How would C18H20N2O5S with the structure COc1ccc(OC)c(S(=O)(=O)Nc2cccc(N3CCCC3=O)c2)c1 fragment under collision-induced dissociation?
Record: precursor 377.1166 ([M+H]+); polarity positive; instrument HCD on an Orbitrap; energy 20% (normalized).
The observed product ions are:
strong (>30%): 176.0945 [C10H12N2O+] 239.0486 [C10H11N2O3S+]
medium (5-30%): 191.0816 257.0592 377.1161 [C18H21N2O5S+]
weak (<5%): 109.0647 [C7H9O+] 137.0596 [C8H9O2+] 175.0867 [C10H11N2O+]
